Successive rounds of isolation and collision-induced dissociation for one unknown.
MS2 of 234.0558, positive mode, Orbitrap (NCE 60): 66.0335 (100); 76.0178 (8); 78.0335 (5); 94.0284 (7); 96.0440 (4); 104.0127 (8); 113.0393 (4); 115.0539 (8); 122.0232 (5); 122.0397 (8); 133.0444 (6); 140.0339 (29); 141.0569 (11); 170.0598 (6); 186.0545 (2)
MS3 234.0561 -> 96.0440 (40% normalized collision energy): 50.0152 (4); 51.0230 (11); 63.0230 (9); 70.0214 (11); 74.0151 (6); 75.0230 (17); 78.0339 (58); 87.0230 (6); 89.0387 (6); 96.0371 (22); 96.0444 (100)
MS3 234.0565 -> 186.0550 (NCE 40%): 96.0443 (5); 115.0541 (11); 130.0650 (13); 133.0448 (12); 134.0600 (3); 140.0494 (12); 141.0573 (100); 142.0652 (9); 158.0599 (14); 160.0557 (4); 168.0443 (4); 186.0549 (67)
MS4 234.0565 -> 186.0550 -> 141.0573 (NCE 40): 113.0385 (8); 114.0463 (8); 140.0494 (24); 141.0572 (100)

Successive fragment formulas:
C12H9FNO3+ -(C7H3FO2)-> C5H6NO+
C12H9FNO3+ -(CHFO)-> C11H8NO2+ -(CHO2)-> C10H7N+
Which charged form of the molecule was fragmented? [M+H]+. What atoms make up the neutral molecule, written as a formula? C12H8FNO3. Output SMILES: O=C(O)c1ccnc(Oc2ccccc2F)c1. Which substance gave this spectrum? 4-pyridinecarboxylic acid,2-(2-fluorophenoxy)-.
